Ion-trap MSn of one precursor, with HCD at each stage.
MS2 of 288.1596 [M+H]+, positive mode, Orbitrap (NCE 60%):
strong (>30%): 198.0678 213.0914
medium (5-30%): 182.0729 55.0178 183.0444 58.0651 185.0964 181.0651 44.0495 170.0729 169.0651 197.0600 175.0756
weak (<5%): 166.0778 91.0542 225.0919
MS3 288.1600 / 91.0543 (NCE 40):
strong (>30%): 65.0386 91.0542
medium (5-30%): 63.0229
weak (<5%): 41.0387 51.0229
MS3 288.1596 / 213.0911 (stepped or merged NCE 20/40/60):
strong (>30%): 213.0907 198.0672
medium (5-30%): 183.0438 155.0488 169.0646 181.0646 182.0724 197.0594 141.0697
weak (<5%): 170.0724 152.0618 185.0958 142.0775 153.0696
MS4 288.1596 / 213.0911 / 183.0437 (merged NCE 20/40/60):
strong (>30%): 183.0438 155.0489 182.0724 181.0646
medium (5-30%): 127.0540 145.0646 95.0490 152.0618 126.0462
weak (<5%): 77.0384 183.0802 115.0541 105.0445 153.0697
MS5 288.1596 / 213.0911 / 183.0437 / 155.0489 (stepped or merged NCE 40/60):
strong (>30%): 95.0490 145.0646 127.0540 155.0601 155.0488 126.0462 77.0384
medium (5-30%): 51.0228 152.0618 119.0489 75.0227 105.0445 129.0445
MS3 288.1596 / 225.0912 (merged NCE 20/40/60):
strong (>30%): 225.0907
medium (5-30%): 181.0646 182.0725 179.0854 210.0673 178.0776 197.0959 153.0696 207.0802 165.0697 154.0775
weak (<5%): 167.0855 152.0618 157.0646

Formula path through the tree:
C17H22NO3+, minus C10H15NO3 gives C7H7+
C17H22NO3+, minus C3H9NO gives C14H13O2+, minus C2H6 gives C12H7O2+, minus CO gives C11H7O+
C17H22NO3+, minus C2H9NO gives C15H13O2+
Formula: C17H21NO3
Np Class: Alkaloids; Tyrosine alkaloids
Smiles: COc1ccc2c3c1OC1CC(O)C=CC31CCN(C)C2
Name: galanthamine
